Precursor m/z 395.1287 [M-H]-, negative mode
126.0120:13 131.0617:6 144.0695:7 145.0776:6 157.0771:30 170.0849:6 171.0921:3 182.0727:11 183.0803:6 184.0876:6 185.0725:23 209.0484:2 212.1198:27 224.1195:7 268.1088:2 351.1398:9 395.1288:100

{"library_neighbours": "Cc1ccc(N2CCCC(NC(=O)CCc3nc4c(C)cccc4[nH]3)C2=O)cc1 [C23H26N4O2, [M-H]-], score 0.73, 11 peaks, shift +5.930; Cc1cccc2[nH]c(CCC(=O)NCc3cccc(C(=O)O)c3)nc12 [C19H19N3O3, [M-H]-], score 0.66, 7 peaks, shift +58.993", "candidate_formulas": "C14H26ClF4N2O2P (+0.8 ppm), C21H21ClN4O2 (+1.7 ppm), C16H26F6S2 (-5.1 ppm); 161 CHNOPSFCl formulas within 10 ppm", "formula": "C21H21ClN4O2", "precursor_ion": "C21H20ClN4O2-", "fragments": "351.1398 C20H20ClN4-; 224.1195 C14H14N3-; 212.1198 C13H14N3-; 185.0725 C11H9N2O-; 182.0727 C11H8N3-; 157.0771 C10H9N2-; 144.0695 C9H8N2-; 126.0120 C6H5ClN-", "rdbe": "13", "smiles": "Cc1cccc2[nH]c(CCC(=O)NC3CCN(c4cccc(Cl)c4)C3=O)nc12", "name": "N-[1-(3-chlorophenyl)-2-oxopyrrolidin-3-yl]-3-(4-methyl-1H-1,3-benzodiazol-2-yl)propanamide", "instrument": "Bruker timsTOF Pro 2", "collision_energy": "stepped 20/40/60 eV", "ccs": "188.2"}
